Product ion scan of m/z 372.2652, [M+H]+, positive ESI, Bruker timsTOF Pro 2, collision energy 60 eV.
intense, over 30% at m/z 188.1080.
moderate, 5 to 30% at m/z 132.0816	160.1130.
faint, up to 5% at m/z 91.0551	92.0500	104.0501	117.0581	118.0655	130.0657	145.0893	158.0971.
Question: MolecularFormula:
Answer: C22H33N3O2
Question: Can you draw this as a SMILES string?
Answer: C1CC(CN2CCN(C(=O)c3ccc(N4CCCCC4)cc3)CC2)CCO1
